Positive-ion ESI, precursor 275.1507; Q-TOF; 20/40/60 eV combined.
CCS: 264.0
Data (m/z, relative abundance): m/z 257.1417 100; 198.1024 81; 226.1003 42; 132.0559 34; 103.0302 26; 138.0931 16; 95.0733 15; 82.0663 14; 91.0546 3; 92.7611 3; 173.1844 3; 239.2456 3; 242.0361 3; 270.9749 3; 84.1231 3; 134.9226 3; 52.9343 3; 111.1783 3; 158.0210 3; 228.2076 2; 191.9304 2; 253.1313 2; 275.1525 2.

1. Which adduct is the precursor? [M+H]+
2. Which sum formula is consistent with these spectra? C14H18N4O2
3. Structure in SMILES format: C1CCC(O)(CC(=O)NC)CN1c1ncccc1C#N
4. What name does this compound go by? 2-[1-(3-cyanopyridin-2-yl)-3-hydroxypiperidin-3-yl]-N-methylacetamide
